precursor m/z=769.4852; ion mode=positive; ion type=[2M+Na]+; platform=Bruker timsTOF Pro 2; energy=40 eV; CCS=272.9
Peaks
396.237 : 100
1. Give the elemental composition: C20H31N5O2
2. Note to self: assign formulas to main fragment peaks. 396.237 C20H31N5NaO2+
